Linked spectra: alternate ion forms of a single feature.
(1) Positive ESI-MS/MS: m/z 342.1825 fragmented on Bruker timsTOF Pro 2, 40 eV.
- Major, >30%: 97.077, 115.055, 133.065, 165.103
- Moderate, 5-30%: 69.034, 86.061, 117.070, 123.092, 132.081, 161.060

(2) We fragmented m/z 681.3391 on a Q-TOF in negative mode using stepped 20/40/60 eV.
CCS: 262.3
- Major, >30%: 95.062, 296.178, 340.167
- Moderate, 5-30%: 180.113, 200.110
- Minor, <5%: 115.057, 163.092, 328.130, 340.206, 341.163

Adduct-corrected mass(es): 341.1752 from 342.1825 as [M+H]+, 341.1732 from 681.3391 as [2M-H]-.
Question: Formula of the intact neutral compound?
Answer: C19H23N3O3
Question: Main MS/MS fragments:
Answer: from the [M+H]+ precursor, 165.103 C9H13N2O+, 133.065 C9H9O+, 115.055 C9H7+, 97.077 C5H9N2+, 86.061 C4H8NO+
Question: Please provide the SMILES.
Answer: Cc1cc(C)n(C(C)CC(=O)NC2CC(C(=O)O)c3ccccc32)n1
